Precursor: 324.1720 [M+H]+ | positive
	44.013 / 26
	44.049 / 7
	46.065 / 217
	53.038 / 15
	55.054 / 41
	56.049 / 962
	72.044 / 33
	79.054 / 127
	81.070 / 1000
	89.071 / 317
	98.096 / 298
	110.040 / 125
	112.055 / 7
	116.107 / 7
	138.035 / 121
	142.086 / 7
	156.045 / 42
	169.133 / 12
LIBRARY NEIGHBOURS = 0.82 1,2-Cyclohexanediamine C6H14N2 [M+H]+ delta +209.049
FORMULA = C16H22FN3O3
FRAGMENTS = 89.071 C3H9N2O+; 81.070 C6H9+; 56.049 C3H6N+
GROUPS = urea, carbamate, benzene ring, aryl fluoride
NAME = 3-(3-Ethylureido)cyclohexyl (4-fluorophenyl)carbamate
SMILES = CCNC(=O)NC1CCCC(OC(=O)Nc2ccc(F)cc2)C1
INSTRUMENT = Orbitrap ID-X
COLLISION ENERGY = NCE 60
